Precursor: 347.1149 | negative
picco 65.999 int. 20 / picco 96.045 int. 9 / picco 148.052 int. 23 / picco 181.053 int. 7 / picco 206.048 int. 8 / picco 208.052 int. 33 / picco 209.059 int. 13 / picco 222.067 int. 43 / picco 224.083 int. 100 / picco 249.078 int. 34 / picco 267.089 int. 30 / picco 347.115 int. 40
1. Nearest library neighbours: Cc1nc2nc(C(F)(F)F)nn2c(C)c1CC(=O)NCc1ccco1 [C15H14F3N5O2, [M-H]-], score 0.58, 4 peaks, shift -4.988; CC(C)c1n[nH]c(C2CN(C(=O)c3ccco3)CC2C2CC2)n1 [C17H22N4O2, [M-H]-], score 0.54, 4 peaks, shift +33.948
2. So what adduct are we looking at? [M-H]-
3. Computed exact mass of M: 348.1222
4. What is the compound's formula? C19H16N4O3
5. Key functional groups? amide, benzene ring, pyridine, furan, pyrazole
6. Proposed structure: Cc1nn(-c2ccccc2)c2[nH]cc(C(=O)NCc3ccco3)c(=O)c12
7. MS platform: Orbitrap ID-X, MSn scans merged into one pseudo-MS2
8. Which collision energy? stepped or merged NCE 20/40/60
